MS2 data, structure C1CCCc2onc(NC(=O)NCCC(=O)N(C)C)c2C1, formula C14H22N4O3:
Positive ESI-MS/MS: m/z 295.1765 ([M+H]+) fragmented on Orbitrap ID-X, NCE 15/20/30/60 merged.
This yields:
strong (>30%): 100.0755 [C5H10NO+] 117.1021 [C5H13N2O+]
medium (5-30%): 46.0650 [C2H8N+] 72.0441 [C3H6NO+] 153.1021 [C8H13N2O+] 179.0816 [C9H11N2O2+] 250.1185 [C12H16N3O3+] 295.1765 [C14H23N4O3+]
